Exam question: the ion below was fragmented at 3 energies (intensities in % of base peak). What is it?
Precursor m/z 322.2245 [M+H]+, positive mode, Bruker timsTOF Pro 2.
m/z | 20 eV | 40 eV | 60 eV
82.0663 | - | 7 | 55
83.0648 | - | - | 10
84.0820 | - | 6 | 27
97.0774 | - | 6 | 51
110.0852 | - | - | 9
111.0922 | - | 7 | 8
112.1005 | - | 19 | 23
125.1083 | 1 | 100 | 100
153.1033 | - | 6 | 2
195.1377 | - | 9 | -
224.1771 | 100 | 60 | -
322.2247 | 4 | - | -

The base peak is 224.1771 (C12H22N3O+) when the collision energy is low and 125.1083 (C7H13N2+) when it is high.
fragments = 224.1771 C12H22N3O+, 125.1083 C7H13N2+, 112.1005 C6H12N2+, 97.0774 C5H9N2+, 84.0820 C5H10N+, 82.0663 C5H8N+
formula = C16H27N5O2
smiles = CCc1nnc(C(C)N2CCN(CC(=O)N3CCCC3)CC2)o1
